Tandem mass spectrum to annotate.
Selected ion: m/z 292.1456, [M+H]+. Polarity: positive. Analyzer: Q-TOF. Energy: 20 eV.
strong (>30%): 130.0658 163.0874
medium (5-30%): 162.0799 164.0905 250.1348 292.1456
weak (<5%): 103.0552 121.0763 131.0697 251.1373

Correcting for [M+H]+, the parent compound comes out at 292.1456 - 1.0073 = 291.1383 Da.
20 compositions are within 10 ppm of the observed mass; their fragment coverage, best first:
C18H17N3O +4.0 ppm, 91%
C8H15F2N9O +5.4 ppm, 88%
C15H18FN3O2 +0.1 ppm, 81%
C15H21N3OS -7.6 ppm, 79%
Chosen: C18H17N3O. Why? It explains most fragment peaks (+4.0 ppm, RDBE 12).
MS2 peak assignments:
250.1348 C16H16N3+, loss of C2H2O
163.0874 C9H11N2O+, loss of C9H7N
162.0799 C9H10N2O+, loss of C9H8N
130.0658 C9H8N+, loss of C9H10N2O
Spectrum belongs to 3-{1-[(2-oxo-1,2,3,4-tetrahydroquinolin-7-yl)amino]ethyl}benzonitrile (C18H17N3O); structure given as CC(Nc1ccc2c(c1)NC(=O)CC2)c1cccc(C#N)c1.
